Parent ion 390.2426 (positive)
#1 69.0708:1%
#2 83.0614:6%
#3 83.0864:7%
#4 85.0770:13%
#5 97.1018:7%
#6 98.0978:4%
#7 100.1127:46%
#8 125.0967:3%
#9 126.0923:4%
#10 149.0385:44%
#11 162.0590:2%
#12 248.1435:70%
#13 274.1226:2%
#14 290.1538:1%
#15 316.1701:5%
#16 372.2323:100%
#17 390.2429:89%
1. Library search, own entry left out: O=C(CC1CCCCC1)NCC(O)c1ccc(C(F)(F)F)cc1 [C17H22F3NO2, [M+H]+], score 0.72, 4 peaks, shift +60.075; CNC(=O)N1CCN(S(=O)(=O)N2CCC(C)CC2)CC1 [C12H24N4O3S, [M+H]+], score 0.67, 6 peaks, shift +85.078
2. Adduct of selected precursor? [M+H]+
3. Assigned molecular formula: C18H35N3O4S
4. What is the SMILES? C1CN(S(=O)(=O)N2CCCCCC2)CCN1C(=O)CC(O)CC(C)(C)C
5. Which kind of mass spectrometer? Bruker timsTOF Pro 2
6. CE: stepped 20/40/60 eV
7. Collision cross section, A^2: 193.2
